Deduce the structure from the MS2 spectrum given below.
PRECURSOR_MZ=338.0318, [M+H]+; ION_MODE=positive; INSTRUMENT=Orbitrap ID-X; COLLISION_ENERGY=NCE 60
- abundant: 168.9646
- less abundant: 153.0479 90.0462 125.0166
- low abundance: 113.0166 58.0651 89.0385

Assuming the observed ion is [M+H]+, M is 338.0318 - 1.0073 = 337.0245 Da.
The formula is C14H16BrN3S (-0.9 ppm, RDBE 8).
Explaining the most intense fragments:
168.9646 C7H6Br+, loss of C7H11N3S
153.0479 C7H9N2S+, loss of C7H8BrN
125.0166 C5H5N2S+, loss of C9H12BrN
90.0462 C7H6+, loss of C7H11BrN3S
Fragment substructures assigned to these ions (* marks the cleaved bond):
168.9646 *Cc1ccc(Br)cc1
153.0479 *CCCSc1ncccn1
125.0166 *CSc1ncccn1
90.0462 *Cc1ccc(*)cc1
The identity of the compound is Brc1ccc(CNCCCSc2ncccn2)cc1, formula C14H16BrN3S.
